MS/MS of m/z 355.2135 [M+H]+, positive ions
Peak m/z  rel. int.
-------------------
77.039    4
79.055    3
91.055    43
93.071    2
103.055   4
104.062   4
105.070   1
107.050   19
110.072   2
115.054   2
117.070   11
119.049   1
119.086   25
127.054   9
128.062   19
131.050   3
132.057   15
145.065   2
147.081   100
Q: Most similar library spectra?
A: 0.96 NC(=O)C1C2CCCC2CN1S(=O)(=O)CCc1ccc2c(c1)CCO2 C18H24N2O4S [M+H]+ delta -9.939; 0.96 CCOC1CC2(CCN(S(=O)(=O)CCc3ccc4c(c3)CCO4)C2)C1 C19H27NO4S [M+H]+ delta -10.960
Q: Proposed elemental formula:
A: C20H26N4O2
Q: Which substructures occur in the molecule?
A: methoxy, tertiary amine, benzene ring, pyrrolidine
Q: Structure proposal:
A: COC1CC(c2nc(C3CC3)n[nH]2)N(CCc2ccc3c(c2)CCO3)C1
Q: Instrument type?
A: Bruker timsTOF Pro 2
Q: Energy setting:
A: 60 eV
Q: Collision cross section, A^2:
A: 182.8
